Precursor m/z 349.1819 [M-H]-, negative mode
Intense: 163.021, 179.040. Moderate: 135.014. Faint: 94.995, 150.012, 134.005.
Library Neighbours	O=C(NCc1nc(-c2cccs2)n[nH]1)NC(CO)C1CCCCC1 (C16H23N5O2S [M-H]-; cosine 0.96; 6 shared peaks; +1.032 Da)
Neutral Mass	350.1889
Formula	C16H26N6OS
Precursor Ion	C16H25N6OS-
Smiles	CC(C)CC(CN(C)C)NC(=O)NCc1nc(-c2cccs2)n[nH]1
Instrument	Bruker timsTOF Pro 2
Collision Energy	60 eV
Ccs	188.4
